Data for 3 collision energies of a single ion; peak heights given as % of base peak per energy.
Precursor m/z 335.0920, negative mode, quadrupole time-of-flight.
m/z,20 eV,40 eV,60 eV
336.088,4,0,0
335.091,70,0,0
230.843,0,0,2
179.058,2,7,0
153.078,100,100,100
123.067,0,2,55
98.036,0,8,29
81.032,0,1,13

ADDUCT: [M-H]-
FRAGMENTS: 153.078 C6H9N4O-, 123.067 C5H7N4-, 98.036 C3H4N3O-
FORMULA: C15H17ClN4O3
SMILES: COc1ccc(Cl)cc1CC(=O)NC1CCOC1c1ncn[nH]1
